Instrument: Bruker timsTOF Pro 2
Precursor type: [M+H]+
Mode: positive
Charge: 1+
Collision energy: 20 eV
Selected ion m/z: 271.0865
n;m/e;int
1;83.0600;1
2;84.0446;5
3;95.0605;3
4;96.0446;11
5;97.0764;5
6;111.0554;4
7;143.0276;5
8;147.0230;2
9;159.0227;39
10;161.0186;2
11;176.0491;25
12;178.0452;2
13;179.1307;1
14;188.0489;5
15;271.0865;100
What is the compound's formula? C10H14N4O3S
Any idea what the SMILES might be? Cc1nn(C)cc1S(=O)(=O)NCc1ocnc1C
What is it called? 1,3-dimethyl-N-[(4-methyl-1,3-oxazol-5-yl)methyl]-1H-pyrazole-4-sulfonamide
